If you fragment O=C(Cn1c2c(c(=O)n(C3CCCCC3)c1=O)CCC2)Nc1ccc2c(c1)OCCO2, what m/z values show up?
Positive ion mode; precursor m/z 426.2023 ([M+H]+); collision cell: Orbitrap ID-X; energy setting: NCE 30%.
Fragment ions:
(344.1241, 17)  (275.1395, 3)  (193.0610, 100)  (165.0660, 6)  (122.0602, 2)
